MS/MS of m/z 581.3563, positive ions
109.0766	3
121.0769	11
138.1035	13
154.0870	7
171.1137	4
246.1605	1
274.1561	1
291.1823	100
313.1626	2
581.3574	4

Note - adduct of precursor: [2M+H]+
What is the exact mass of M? 290.1743
State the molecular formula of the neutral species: C15H22N4O2
Which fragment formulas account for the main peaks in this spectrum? 291.1823 C15H23N4O2+; 171.1137 C8H15N2O2+; 154.0870 C8H12NO2+; 138.1035 C7H12N3+; 121.0769 C7H9N2+
Report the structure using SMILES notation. C1c2c[nH]nc2CCCN1C(=O)C1CC(=O)NC(CC)C1
MS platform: Bruker timsTOF Pro 2
Energy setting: 20/40/60 eV combined
Collision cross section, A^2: 238.1
